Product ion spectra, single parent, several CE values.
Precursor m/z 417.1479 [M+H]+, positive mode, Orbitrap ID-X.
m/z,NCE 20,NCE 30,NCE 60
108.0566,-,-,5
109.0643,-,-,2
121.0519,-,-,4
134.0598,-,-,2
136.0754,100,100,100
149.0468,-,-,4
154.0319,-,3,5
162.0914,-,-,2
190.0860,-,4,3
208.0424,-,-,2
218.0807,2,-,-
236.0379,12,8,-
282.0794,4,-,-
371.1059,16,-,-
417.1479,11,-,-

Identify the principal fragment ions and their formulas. 371.1059 C19H19N2O4S+; 236.0379 C11H10NO3S+; 136.0754 C8H10NO+
Formula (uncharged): C21H24N2O5S
Can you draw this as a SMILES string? CCOC(=O)c1cc(CC)sc1NC(=O)C1CC(=O)N(c2ccc(OC)cc2)C1
Can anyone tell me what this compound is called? ethyl 5-ethyl-2-({[1-(4-methoxyphenyl)-5-oxopyrrolidin-3-yl]carbonyl}amino)thiophene-3-carboxylate
